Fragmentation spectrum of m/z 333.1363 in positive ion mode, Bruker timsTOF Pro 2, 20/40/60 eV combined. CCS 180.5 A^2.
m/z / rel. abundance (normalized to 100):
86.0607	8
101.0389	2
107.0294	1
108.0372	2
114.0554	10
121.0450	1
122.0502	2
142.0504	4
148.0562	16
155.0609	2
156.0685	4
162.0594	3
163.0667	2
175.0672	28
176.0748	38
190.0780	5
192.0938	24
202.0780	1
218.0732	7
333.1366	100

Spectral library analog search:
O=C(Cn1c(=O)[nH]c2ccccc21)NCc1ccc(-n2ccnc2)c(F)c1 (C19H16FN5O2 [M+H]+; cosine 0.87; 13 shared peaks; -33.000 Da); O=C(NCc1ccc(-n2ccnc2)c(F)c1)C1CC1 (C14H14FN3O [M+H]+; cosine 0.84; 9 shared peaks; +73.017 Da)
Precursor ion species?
[M+H]+
Candidate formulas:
C16H17FN4O3 (+1.7 ppm), C11H23F2N2O5P (-6.7 ppm), C9H22F2N6OS2 (+7.7 ppm); 66 CHNOPSFCl formulas within 10 ppm
What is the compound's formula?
C16H17FN4O3
Which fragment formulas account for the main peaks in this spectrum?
192.0938 C10H11FN3+; 176.0748 C10H9FN2+; 175.0672 C10H8FN2+; 148.0562 C9H7FN+; 114.0554 C5H8NO2+
Index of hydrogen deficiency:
10
Elucidated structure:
O=C(CN1CCOCC1=O)NCc1ccc(-n2ccnc2)c(F)c1
Name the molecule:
N-{[3-fluoro-4-(1H-imidazol-1-yl)phenyl]methyl}-2-(3-oxomorpholin-4-yl)acetamide
